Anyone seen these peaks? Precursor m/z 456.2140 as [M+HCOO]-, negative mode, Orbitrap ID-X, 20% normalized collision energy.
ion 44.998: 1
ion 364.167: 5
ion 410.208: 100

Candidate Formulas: C23H29N3O4 (0.0 ppm), C11H29F4N9OS (+1.5 ppm), C18H32F3N3O2S (-2.3 ppm), C14H28F3N9S (+4.3 ppm), C13H30FN9O3S (-4.5 ppm); 38 CHNOPSFCl formulas within 5 ppm
Formula: C23H29N3O4
Smiles: CCOC(=O)c1c(C)[nH]c(CCC(=O)NCCc2c[nH]c3ccc(OC)cc23)c1C
Name: ETHYL 5-(2-{[2-(5-METHOXY-1H-INDOL-3-YL)ETHYL]CARBAMOYL}ETHYL)-2,4-DIMETHYL-1H-PYRROLE-3-CARBOXYLATE
